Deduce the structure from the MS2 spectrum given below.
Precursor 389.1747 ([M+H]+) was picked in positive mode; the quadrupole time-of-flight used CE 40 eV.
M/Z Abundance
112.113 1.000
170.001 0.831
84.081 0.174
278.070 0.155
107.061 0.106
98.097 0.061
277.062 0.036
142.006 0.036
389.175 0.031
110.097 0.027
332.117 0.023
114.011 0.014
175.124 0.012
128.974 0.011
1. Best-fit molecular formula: C20H25ClN4O2
2. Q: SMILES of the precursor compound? CCN1CCCC1CN(Cc1ccncc1)C(=O)c1cnc(OC)c(Cl)c1
